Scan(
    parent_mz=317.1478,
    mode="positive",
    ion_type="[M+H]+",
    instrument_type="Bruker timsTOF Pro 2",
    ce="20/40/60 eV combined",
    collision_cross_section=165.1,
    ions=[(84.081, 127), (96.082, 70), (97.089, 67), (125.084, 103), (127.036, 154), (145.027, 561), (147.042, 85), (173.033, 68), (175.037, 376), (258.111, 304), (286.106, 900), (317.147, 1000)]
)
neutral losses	CH5N (methylamine) to 286.106
formula	C15H19F3N2O2
smiles	CNC1CCCN(C(=O)COc2ccc(C(F)(F)F)cc2)C1
name	1-[3-(methylamino)piperidin-1-yl]-2-[4-(trifluoromethyl)phenoxy]ethan-1-one
